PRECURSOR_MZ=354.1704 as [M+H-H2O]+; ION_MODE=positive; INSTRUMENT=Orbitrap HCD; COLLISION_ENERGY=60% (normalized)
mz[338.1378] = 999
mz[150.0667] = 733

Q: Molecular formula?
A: C21H25NO5
Q: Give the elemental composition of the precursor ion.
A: C21H24NO4+
Q: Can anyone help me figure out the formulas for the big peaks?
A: 338.1378 C20H20NO4+
Q: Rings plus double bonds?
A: 10
Q: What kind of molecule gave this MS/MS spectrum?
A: Alkaloids and derivatives > Protoberberine alkaloids and derivatives
Q: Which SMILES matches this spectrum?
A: COc1cc2c(cc1OC)C1Cc3ccc(OC)c(OC)c3C[N+]1([O-])CC2
Q: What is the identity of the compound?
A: Corynoxidine
Q: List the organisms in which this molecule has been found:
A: Stephania rotunda, Stephania glabra, Berberis nummularia and others
